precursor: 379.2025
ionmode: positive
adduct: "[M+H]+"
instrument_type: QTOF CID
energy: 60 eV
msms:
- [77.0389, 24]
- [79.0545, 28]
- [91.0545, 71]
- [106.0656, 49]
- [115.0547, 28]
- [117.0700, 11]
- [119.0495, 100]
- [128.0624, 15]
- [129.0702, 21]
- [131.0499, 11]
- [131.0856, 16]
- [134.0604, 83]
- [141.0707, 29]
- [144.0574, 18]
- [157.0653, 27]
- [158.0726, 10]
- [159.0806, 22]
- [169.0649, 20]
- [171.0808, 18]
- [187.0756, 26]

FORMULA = C23H26N2O3
SMILES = CC(C)c1ccc2c(c1)C1(CCO2)CC1C(=O)NCc1cccc(C(N)=O)c1
